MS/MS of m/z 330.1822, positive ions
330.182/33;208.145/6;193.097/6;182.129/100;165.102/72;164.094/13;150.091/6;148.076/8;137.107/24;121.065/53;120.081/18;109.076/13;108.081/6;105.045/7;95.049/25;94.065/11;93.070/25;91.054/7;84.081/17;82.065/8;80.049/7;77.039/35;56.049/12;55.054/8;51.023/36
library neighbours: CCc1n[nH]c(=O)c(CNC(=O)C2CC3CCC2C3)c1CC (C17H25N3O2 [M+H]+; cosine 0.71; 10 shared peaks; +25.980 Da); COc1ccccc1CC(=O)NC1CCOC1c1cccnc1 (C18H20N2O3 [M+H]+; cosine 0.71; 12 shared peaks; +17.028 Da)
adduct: [M+H]+
candidate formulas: C12H29Cl2N5O (0.0 ppm), C11H23N9OS (+0.9 ppm), C10H25ClFN7O2 (+2.1 ppm), C18H23N3O3 (+3.0 ppm), C15H27ClF3NO (+4.9 ppm); 18 CHNOPSFCl formulas within 5 ppm
formula: C18H23N3O3
fragments: 182.129 C9H16N3O+; 165.102 C9H13N2O+; 121.065 C8H9O+
diagnostic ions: 84.081 = tetrahydropyridinium (piperidine type), 77.039 = phenyl
smiles: Cc1c(C2CCN(C(=O)C(C)Oc3ccccc3)CC2)noc1N
name: 1-[4-(5-AMINO-4-METHYL-1,2-OXAZOL-3-YL)PIPERIDIN-1-YL]-2-PHENOXYPROPAN-1-ONE
instrument: Orbitrap ID-X, MSn scans merged into one pseudo-MS2
collision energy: stepped or merged NCE 20/30/40/60
